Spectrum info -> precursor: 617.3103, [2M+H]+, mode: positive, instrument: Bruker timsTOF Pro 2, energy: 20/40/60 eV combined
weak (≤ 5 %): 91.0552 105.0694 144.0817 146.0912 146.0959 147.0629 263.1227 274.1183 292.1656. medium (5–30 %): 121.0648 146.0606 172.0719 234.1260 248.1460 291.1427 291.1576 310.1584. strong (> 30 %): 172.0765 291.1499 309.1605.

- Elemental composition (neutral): C19H20N2O2
- Can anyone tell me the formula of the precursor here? C38H41N4O4+
- Diagnostic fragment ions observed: 91.0552 = benzyl/tropylium
- What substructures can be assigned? amide; alcohol; benzene ring; indole
- Propose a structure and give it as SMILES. CCn1cc(C(=O)NCc2cccc(CO)c2)c2ccccc21
